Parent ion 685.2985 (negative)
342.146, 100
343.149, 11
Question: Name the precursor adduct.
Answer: [2M-H]-
Question: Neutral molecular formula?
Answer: C18H21N3O4
Question: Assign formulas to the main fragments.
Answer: 342.146 C18H20N3O4-
Question: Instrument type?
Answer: Bruker timsTOF Pro 2
Question: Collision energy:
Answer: 20 eV
Question: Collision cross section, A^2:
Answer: 247.0
